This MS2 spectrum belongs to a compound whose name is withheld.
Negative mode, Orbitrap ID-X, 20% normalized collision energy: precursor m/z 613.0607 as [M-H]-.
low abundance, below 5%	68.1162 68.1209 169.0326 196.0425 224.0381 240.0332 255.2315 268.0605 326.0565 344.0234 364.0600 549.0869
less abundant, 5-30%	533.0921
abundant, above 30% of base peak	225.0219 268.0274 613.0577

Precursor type [M-H]-; M(neutral) = 613.0607 + 1.0073 = 614.0680 Da.
formula_candidates=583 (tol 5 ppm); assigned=C29H24Cl2N2O7S; error=-0.2 ppm; rdbe=18
Working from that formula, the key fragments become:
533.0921 C28H22ClN2O5S-, loss of CHClO2
169.0326 C8H9O2S-, loss of C21H14Cl2N2O5
Q: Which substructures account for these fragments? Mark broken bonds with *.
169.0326 *Cc1cccc(S(C)(=O)=O)c1
Identified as Lifitegrast (C29H24Cl2N2O7S); SMILES: CS(=O)(=O)c1cccc(CC(NC(=O)c2c(Cl)cc3c(c2Cl)CCN(C(=O)c2ccc4ccoc4c2)C3)C(=O)O)c1
